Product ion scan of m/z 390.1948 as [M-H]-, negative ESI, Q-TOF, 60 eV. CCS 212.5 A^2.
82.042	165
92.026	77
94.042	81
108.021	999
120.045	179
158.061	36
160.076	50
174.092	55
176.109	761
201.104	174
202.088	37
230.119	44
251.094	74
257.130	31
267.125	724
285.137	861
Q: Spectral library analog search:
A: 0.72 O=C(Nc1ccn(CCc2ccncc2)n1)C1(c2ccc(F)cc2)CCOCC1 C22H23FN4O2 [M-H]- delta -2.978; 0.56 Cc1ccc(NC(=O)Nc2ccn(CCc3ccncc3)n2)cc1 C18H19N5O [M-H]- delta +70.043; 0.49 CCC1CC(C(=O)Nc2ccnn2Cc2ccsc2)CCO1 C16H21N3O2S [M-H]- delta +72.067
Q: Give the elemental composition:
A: C22H25N5O2
Q: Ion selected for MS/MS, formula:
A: C22H24N5O2-
Q: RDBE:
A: 13
Q: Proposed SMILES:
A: CC1(C)CCc2[nH]c(=O)c(C(=O)Nc3ccn(CCc4ccncc4)n3)cc2C1
